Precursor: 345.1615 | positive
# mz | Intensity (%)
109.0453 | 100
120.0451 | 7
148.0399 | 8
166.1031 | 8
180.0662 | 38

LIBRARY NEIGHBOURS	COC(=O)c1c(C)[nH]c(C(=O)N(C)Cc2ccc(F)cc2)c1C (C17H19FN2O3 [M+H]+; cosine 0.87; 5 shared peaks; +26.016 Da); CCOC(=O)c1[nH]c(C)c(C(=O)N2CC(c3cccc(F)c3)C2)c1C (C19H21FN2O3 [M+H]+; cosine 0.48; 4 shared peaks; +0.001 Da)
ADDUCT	[M+H]+
NEUTRAL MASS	344.1536
FORMULA	C19H21FN2O3
SMILES	COC(=O)c1c(C)[nH]c(C(=O)N(Cc2ccccc2F)C2CC2)c1C
INSTRUMENT	Bruker timsTOF Pro 2
COLLISION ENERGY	40 eV
CCS	181.2
